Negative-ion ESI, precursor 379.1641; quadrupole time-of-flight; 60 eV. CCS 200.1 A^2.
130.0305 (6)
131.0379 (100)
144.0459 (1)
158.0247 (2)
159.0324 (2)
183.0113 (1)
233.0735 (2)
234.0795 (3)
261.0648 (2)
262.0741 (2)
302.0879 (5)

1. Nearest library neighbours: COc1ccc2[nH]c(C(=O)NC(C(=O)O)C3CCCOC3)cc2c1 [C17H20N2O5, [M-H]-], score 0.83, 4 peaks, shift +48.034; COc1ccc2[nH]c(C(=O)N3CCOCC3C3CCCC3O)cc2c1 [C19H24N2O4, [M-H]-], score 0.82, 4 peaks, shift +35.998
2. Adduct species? [M-H]-
3. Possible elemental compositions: C20H23F3N2O2 (+0.6 ppm), C21H27F2O2P (-0.8 ppm), C14H28ClF3N2O4 (+6.3 ppm), C20H29ClN2OS (+6.5 ppm), C15H29F4O4P (-6.8 ppm); 83 CHNOPSFCl formulas within 10 ppm
4. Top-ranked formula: C20H23F3N2O2
5. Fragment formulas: 302.0879 C16H12F2N2O2-; 234.0795 C15H10N2O-; 131.0379 C8H5NO-
6. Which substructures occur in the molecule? amide; benzene ring; indole; piperidine; trifluoromethyl
7. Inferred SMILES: CCOc1ccc2cc(C(=O)N3CCC(C(F)(F)F)C4(CCC4)C3)[nH]c2c1
